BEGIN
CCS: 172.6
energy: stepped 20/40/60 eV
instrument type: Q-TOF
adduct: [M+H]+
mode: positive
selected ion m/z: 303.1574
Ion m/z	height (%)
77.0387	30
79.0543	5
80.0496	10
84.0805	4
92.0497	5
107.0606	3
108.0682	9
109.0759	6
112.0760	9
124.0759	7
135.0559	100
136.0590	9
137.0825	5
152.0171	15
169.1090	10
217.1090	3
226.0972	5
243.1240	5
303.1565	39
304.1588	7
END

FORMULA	C14H18N6O2
RDBE	9
GROUPS	amide; methoxy; pyrrolidine; pyrazole
SMILES	COC1CN(C(=O)c2cc(C3CC3)[nH]n2)CC1c1c[nH]nn1
